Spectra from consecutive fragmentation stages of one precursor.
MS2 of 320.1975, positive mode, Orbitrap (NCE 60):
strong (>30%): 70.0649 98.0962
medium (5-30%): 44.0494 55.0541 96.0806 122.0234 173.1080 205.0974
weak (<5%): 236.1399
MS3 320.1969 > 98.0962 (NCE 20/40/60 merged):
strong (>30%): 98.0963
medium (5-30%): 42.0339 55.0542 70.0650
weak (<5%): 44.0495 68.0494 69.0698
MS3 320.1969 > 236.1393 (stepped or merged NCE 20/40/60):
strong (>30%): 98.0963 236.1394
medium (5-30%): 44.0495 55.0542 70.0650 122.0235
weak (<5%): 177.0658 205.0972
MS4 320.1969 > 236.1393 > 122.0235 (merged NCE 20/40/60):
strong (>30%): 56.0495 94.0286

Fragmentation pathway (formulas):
C17H26N3O3+ -(C11H14N2O3)-> C6H12N+
C17H26N3O3+ -(C5H8O)-> C12H18N3O2+ -(C6H14N2)-> C6H4NO2+
- Adduct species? [M+H]+
- Formula: C17H25N3O3
- SMILES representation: CN1CCC(NC(=O)c2ccnc(OC3CCOCC3)c2)CC1
